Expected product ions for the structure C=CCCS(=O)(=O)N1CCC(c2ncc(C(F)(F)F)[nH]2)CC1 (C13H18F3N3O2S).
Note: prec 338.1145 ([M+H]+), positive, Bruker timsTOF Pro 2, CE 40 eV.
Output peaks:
82.0655 -- 0.71 C5H8N+
96.0811 -- 0.23
112.0218 -- 0.42 C5H6NS+
137.0326 -- 0.30 C4H4F3N2+
163.0484 -- 0.86 C6H6F3N2+
177.0638 -- 0.16 C7H8F3N2+
189.0638 -- 0.14 C8H8F3N2+
203.0799 -- 0.43 C9H10F3N2+
218.0907 -- 0.46 C9H11F3N3+
220.1061 -- 1.00 C9H13F3N3+
282.0524 -- 0.14 C9H11F3N3O2S+
338.1149 -- 0.14 C13H19F3N3O2S+
CCS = 170.9
